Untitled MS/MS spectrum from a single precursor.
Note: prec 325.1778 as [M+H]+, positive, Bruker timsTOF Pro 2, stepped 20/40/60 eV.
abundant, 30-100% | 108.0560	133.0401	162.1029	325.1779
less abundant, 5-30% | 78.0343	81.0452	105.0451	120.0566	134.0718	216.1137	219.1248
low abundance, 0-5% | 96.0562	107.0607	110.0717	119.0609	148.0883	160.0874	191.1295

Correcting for [M+H]+, the parent compound comes out at 325.1778 - 1.0073 = 324.1705 Da.
Formula: C17H20N6O, +2.0 ppm, RDBE 11 (one of 35 candidates at 10 ppm).
Fragment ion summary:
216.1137 C12H14N3O+, loss of C5H7N3
162.1029 C9H12N3+, loss of C8H9N3O
134.0718 C7H8N3+, loss of C10H13N3O
133.0401 C7H5N2O+, loss of C10H16N4
108.0560 C5H6N3+, loss of C12H15N3O
105.0451 C6H5N2+, loss of C11H16N4O
81.0452 C4H5N2+, loss of C13H16N4O
Fragmentation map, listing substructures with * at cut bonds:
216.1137 *CCC(*)CN(C)C(=O)c1cc(C#N)cn1C
162.1029 *CC1CCCN1c1cccnn1
134.0718 *CCCN(*)c1cccnn1
133.0401 *C(=O)c1cc(C#N)cn1C
Assigned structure CN(CC1CCCN1c1cccnn1)C(=O)c1cc(C#N)cn1C; molecular formula C17H20N6O.
